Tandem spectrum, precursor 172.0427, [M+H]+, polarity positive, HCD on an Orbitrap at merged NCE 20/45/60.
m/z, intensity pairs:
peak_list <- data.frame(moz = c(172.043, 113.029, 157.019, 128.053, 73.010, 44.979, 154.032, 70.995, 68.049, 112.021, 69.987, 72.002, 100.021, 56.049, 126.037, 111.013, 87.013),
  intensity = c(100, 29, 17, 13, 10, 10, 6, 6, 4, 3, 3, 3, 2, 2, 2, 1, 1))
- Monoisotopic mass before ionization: 171.0354
- Write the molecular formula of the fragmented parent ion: C7H10NO2S+
- State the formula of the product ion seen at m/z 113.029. C5H7NS+
- What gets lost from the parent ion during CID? CH3 (a methyl radical) to 157.019, CO2 (carbon dioxide) to 128.053
- From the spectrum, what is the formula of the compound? C7H9NO2S
- Count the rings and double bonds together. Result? 4
- What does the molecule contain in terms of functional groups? carboxylic acid; thiazole
- Which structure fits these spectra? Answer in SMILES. c1(C(=O)O)sc(CC)nc1C
